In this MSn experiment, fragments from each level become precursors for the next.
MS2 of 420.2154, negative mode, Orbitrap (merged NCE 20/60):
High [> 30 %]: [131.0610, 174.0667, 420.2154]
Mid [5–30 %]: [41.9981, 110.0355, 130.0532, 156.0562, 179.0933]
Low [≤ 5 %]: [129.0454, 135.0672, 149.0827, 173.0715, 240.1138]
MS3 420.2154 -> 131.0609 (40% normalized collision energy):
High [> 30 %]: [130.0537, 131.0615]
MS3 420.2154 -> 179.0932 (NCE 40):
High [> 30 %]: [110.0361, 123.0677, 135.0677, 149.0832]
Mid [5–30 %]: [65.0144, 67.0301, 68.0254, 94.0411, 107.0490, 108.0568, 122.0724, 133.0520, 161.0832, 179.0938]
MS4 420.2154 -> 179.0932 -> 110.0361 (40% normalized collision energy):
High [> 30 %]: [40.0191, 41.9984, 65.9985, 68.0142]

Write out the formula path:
C22H26N7O2- -(C14H19N5O2)-> C8H7N2-
C22H26N7O2- -(C14H15N3O)-> C8H11N4O-
Q: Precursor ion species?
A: [M-H]-
Q: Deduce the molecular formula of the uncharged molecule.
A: C22H27N7O2
Q: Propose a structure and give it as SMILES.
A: Cc1nc2c(C(=O)NC3CCCN(c4cc(N5CCOCC5)ncn4)C3)cccc2[nH]1
